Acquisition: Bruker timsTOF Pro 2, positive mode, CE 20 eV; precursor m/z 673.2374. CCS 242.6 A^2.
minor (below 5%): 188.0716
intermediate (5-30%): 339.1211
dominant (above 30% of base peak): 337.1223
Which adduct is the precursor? [2M+H]+. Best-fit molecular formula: C16H20N2O4S. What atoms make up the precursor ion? C32H41N4O8S2+. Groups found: amide, lactam, sulfone, benzene ring, pyrrolidine. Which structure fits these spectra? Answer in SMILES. CC1(C)C(=O)Nc2ccc(C(=O)N3CCC(S(C)(=O)=O)C3)cc21.
